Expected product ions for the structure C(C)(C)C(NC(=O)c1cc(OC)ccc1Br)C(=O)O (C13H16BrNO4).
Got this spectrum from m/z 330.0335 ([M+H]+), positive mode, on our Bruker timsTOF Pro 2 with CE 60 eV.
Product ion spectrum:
HIGH: 78.047 [C6H6+]; 154.950 [C6H4Br+]; 169.937 [C6H3BrO+]
MID: 77.039 [C6H5+]; 184.960 [C7H6BrO+]
Ion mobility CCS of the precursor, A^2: 162.4
